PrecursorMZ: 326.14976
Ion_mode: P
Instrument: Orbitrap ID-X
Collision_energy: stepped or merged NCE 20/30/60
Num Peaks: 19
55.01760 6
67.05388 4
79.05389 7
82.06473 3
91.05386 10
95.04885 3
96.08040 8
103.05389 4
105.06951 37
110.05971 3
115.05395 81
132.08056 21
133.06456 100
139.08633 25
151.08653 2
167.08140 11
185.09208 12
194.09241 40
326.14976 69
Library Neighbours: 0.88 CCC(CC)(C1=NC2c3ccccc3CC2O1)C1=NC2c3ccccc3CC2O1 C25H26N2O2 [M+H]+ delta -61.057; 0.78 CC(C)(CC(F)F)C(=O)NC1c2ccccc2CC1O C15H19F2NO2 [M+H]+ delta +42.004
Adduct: [M+H-H2O]+
Neutral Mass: 343.1532
Candidate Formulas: C18H21N3O4 (-0.5 ppm), C11H27ClN5O3P (-2.8 ppm), C13H24F3N3O2S (-3.2 ppm); 25 CHNOPSFCl formulas within 5 ppm
Formula: C18H21N3O4
Smiles: O=C(CN1C(=O)NC2(CCCC2)C1=O)NC1c2ccccc2CC1O
